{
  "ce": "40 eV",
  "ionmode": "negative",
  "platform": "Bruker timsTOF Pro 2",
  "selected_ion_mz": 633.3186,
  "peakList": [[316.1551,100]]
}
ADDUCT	[2M-H]-
FORMULA	C18H23NO4
FRAGMENTS	316.1551 C18H22NO4-
RDBE	8
